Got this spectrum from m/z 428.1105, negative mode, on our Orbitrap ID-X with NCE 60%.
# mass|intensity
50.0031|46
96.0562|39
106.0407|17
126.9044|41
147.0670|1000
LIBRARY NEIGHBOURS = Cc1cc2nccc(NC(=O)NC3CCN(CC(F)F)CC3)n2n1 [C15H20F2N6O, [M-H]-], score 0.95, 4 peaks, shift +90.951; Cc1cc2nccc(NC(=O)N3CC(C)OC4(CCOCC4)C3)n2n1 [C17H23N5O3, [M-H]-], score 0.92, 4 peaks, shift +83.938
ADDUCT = [M+Cl]-
CANDIDATE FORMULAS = C18H18F3N5O2 (-0.4 ppm), C15H22ClF6N3 (+1.2 ppm), C12H24Cl2F3N7 (-2.9 ppm), C17H22F3NO6 (+3.0 ppm); 60 CHNOPSFCl formulas within 5 ppm
FORMULA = C18H18F3N5O2
PRECURSOR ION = C18H18ClF3N5O2-
GROUPS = urea, benzene ring, pyrazole, pyrimidine, trifluoromethyl
SMILES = Cc1cc2nccc(NC(=O)NCc3ccc(COCC(F)(F)F)cc3)n2n1
